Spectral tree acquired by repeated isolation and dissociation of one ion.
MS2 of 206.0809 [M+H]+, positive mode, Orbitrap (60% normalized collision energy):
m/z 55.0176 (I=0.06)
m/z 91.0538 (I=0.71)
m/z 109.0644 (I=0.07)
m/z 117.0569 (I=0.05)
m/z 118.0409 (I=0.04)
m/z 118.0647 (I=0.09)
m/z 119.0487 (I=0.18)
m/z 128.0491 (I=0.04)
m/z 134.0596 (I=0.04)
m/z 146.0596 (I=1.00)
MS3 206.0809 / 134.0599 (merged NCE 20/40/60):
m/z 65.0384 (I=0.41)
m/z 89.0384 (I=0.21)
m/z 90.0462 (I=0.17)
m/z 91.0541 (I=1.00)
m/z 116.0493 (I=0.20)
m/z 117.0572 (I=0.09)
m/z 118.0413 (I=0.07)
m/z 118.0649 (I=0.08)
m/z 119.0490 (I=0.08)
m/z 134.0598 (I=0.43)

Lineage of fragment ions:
C11H12NO3+, minus C3H4O2 gives C8H8NO+
FORMULA	C11H11NO3
CLASS	Organoheterocyclic compounds > Isoindoles and derivatives
SMILES	O=C(O)CCN1Cc2ccccc2C1=O
